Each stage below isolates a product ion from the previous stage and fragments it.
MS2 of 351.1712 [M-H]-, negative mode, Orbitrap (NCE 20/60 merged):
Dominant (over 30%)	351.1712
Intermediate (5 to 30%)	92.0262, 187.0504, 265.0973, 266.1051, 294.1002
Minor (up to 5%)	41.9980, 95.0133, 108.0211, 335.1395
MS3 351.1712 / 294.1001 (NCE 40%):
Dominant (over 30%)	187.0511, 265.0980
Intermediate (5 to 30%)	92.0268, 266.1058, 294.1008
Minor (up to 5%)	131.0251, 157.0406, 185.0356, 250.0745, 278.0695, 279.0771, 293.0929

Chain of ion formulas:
C21H23N2O3-, minus C4H9 gives C17H14N2O3-
Which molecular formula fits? C21H24N2O3. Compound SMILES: O=C(Nc1ccc2c(c1)CCC(=O)N2CC(C)C)c1cccc(OC)c1.
